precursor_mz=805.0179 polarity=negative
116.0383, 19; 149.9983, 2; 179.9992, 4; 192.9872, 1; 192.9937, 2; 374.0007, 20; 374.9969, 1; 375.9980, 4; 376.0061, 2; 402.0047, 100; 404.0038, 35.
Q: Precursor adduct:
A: [2M-H]-
Q: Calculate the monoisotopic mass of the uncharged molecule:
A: 403.0118
Q: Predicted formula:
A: C14H9ClF3N5O2S
Q: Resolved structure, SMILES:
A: O=S(=O)(Nc1ccc(Cl)c(C(F)(F)F)c1)c1cccc(-n2cnnn2)c1
Q: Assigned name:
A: N-[4-chloro-3-(trifluoromethyl)phenyl]-3-(1H-1,2,3,4-tetrazol-1-yl)benzene-1-sulfonamide
Q: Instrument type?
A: Bruker timsTOF Pro 2
Q: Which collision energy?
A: stepped 20/40/60 eV
Q: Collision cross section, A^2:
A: 258.0
